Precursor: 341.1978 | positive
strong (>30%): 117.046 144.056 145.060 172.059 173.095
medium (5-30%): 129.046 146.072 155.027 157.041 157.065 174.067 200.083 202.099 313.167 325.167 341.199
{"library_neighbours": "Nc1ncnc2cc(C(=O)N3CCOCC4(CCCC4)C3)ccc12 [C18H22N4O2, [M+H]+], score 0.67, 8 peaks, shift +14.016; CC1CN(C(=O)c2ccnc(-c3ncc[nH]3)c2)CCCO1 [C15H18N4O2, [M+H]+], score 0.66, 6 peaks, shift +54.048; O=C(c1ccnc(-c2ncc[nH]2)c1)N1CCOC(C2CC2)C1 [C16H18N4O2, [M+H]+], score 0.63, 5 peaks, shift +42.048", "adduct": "[M+H]+", "neutral_mass": "340.1899", "candidate_formulas": "C16H25FN4O3 (-1.6 ppm), C19H24N4O2 (+1.8 ppm), C12H29FN6S2 (+7.7 ppm); 37 CHNOPSFCl formulas within 10 ppm", "formula": "C19H24N4O2", "smiles": "CCNc1ncnc2cc(C(=O)N3CCC4(CCOCC4)C3)ccc12", "instrument": "Bruker timsTOF Pro 2", "collision_energy": "60 eV", "ccs": "192.5"}
